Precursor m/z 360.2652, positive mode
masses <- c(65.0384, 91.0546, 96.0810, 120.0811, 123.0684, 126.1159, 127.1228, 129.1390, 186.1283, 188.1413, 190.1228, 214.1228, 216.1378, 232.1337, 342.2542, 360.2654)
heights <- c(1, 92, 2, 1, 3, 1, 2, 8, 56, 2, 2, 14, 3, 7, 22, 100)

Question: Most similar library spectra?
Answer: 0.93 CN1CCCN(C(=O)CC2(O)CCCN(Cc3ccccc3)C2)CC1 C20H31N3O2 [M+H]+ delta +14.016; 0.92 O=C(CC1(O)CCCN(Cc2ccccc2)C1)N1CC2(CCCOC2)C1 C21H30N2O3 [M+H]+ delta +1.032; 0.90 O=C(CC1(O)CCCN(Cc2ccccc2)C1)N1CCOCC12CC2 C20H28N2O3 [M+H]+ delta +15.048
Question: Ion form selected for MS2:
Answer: [M+H]+
Question: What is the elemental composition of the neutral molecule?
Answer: C21H33N3O2
Question: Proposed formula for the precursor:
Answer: C21H34N3O2+
Question: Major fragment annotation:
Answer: 342.2542 C21H32N3O+; 214.1228 C14H16NO+; 186.1283 C13H16N+; 129.1390 C7H17N2+; 91.0546 C7H7+
Question: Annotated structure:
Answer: CCN1CCCN(C(=O)CC2(O)CCCN(Cc3ccccc3)C2)CC1
Question: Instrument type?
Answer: Bruker timsTOF Pro 2
Question: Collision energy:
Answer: stepped 20/40/60 eV
Question: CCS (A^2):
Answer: 187.2
